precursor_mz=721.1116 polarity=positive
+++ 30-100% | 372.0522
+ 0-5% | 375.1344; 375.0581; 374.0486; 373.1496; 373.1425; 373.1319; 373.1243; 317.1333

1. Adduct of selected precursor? [2M+Na]+
2. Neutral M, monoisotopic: 349.0620
3. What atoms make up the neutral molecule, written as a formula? C16H15NO6S
4. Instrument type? Bruker timsTOF Pro 2
5. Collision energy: 20 eV
6. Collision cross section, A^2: 266.5
